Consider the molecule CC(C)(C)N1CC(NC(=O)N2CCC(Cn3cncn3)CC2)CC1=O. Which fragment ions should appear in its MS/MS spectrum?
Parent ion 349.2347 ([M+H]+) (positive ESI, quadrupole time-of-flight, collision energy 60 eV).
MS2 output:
- small (up to 5%): 67.0551 [C5H7+]; 82.0407 [C3H4N3+]; 96.0815 [C6H10N+]; 127.0508 [C5H7N2O2+]; 150.1030 [C8H12N3+]; 165.1035 [C9H13N2O+]
- medium (5 to 30%): 70.0408 [C2H4N3+]; 77.0391 [C6H5+]; 82.0659 [C5H8N+]; 95.0497 [C6H7O+]; 106.0661 [C7H8N+]; 124.0763 [C7H10NO+]
- large (over 30%): 79.0550 [C6H7+]; 81.0706 [C6H9+]; 84.0451 [C4H6NO+]; 98.0970 [C6H12N+]; 193.1088 [C9H13N4O+]
